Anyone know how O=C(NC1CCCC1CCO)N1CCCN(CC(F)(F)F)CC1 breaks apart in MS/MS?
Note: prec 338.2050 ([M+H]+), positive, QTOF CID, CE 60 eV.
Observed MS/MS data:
126.053 100.0 [C4H7F3N+]
140.069 82.0 [C5H9F3N+]
112.037 79.0 [C3H5F3N+]
92.031 33.4 [C3H4F2N+]
95.086 29.9 [C7H11+]
155.080 26.5 [C5H10F3N2+]
181.059 22.8 [C6H8F3N2O+]
106.046 22.1 [C4H6F2N+]
183.111 19.2 [C7H14F3N2+]
67.054 11.0 [C5H7+]
98.084 8.6 [C5H10N2+]
180.086 7.6 [C7H11F3N2+]
84.081 7.5 [C5H10N+]
138.053 6.6 [C5H7F3N+]
93.070 6.2 [C7H9+]
153.064 5.3 [C5H8F3N2+]
181.095 4.3 [C7H12F3N2+]
110.021 3.6 [C3H3F3N+]
70.029 3.4 [C3H4NO+]
111.092 2.7 [C6H11N2+]
